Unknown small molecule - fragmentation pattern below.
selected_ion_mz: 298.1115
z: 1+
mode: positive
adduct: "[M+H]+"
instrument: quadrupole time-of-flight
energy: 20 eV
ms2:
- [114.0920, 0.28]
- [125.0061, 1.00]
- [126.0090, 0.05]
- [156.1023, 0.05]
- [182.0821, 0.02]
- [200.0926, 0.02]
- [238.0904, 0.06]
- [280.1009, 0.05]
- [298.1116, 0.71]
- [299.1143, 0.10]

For [M+H]+ the neutral molecule weighs 298.1115 - 1.0073 = 297.1042.
There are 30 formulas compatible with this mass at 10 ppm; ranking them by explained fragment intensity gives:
C14H19NO4S +2.5 ppm, 91%
C9H17F2N5O2S -9.7 ppm, 87%
C8H20N5O3PS +6.0 ppm, 86%
C12H16FN5OS -5.8 ppm, 78%
C14H20ClN3S -8.2 ppm, 61%
Top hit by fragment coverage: C14H19NO4S [+2.5 ppm, RDBE 6]
Fragments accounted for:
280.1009 C14H18NO3S+, loss of water (H2O)
238.0904 C12H16NO2S+, loss of acetic acid (C2H4O2)
156.1023 C8H14NO2+, loss of C6H6O2S
125.0061 C6H5OS+, loss of C8H15NO3
114.0920 C6H12NO+, loss of C8H8O3S
Candidate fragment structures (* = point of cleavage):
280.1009 *C(=O)CCN(CC1CCCO1)C(=O)c1ccc(C)s1
238.0904 *CN(CC1CCCO1)C(=O)c1ccc(C)s1
125.0061 *C(=O)c1ccc(C)s1
114.0920 *CN(*)CC1CCCO1
With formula C14H19NO4S, the structure that explains the spectrum is Cc1ccc(C(=O)N(CCC(=O)O)CC2CCCO2)s1.
